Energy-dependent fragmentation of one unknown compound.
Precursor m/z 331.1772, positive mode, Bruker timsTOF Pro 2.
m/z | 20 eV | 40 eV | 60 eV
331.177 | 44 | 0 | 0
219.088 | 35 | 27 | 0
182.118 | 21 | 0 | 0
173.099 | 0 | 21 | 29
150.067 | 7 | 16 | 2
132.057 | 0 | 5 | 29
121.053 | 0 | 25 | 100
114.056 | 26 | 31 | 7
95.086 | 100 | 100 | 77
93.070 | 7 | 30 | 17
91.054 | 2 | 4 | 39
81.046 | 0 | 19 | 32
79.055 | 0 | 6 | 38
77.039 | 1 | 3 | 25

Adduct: [M+H]+
Formula: C17H22N4O3
Smiles: c1(C(=O)N2CCOCC2CC2CCC2)cc(Cn2cccn2)on1
